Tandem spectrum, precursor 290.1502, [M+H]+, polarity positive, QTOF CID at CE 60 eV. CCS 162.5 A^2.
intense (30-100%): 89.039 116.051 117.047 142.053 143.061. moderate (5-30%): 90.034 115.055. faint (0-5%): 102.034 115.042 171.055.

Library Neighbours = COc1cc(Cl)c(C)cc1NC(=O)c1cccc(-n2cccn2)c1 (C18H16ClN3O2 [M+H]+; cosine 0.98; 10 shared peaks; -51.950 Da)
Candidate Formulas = C15H19N3O3 (+1.0 ppm), C13H21F2N3S (+1.7 ppm), C8H16FN9O2 (+6.3 ppm), C13H16FN7 (-7.6 ppm), C13H18F3N3O (+9.4 ppm); 19 CHNOPSFCl formulas within 10 ppm
Formula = C15H19N3O3
Smiles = COCC(O)CN(C)C(=O)c1cccc(-n2cccn2)c1
Name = N-(2-hydroxy-3-methoxypropyl)-N-methyl-3-(1H-pyrazol-1-yl)benzamide
